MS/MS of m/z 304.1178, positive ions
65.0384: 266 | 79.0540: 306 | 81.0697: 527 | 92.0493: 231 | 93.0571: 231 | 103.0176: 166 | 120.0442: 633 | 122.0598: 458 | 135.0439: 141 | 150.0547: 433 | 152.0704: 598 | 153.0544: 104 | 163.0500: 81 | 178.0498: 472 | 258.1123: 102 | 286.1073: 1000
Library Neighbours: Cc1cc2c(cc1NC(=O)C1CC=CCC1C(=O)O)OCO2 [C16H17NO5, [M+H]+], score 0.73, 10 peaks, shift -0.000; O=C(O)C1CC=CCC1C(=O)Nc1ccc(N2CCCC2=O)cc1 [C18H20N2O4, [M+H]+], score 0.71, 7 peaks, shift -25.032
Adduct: [M+H]+
Candidate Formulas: C16H17NO5 (-0.5 ppm), C12H13F4N5 (-0.6 ppm), C8H21N3O7S (+1.7 ppm), C10H18N5O4P (+2.9 ppm), C11H17F4NO4 (+3.8 ppm); 20 CHNOPSFCl formulas within 5 ppm
Formula: C16H17NO5
Neutral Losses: H2O (water) to 286.1073
Name: 6-{[4-(methoxycarbonyl)anilino]carbonyl}-3-cyclohexene-1-carboxylic acid
Smiles: COC(=O)c1ccc(NC(=O)C2CC=CCC2C(=O)O)cc1
Instrument: Orbitrap ID-X, MSn scans merged into one pseudo-MS2
Collision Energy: merged NCE 15/20/40/60
